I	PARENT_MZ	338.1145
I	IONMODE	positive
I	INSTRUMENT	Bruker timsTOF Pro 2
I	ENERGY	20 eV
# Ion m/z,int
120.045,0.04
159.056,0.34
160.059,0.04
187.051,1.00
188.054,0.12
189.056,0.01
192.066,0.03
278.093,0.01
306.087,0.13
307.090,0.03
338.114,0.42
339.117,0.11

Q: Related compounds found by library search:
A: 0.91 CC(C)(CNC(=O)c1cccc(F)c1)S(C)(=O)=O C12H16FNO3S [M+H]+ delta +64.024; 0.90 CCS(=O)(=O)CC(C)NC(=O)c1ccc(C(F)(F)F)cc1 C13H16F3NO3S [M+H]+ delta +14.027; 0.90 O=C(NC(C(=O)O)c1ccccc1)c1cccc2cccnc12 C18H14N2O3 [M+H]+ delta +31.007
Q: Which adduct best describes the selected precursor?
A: [M+H]+
Q: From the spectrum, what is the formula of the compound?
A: C18H15N3O4
Q: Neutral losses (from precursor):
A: CH4O (methanol) to 306.087
Q: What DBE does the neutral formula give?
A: 13
Q: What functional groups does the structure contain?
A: ester; amide; methoxy; benzene ring; pyrimidine
Q: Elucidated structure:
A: COC(=O)c1ccccc1NC(=O)Cn1cnc2ccccc2c1=O
